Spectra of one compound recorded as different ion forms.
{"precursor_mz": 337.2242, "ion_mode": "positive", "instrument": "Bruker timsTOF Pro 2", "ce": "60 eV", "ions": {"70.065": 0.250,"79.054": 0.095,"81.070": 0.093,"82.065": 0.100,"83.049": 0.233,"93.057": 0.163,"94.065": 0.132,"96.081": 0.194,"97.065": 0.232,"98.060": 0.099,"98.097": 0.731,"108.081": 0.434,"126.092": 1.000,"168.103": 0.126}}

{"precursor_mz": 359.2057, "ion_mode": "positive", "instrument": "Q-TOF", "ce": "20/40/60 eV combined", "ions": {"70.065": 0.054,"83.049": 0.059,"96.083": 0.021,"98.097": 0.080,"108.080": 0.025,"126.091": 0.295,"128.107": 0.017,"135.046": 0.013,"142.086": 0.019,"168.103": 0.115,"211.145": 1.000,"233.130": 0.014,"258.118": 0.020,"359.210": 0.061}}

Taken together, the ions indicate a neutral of 336.2169 from 337.2242 as [M+H]+, 336.2165 from 359.2057 as [M+Na]+.
- Which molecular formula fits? C17H28N4O3
- Fragment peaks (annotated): from the [M+Na]+ precursor, 211.145 C11H19N2O2+; 168.103 C9H14NO2+; 126.091 C7H12NO+; 98.097 C6H12N+; 83.049 C5H7O+
- Structure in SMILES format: CCCCc1nc(CN2CCC(C(O)C(=O)NC3CC3)CC2)no1
